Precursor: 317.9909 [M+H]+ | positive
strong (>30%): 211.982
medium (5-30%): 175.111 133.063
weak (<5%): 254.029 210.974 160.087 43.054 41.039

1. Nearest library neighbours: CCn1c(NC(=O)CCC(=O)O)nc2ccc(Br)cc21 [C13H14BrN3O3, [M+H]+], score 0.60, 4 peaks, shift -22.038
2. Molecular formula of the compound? C10H12BrN3O2S
3. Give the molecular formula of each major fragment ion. 211.982 C7H7BrN3+, 133.063 C7H7N3+
4. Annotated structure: CC(C)S(=O)(=O)n1c(N)nc2ccc(Br)cc21
5. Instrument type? Orbitrap ID-X
6. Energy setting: NCE 30%
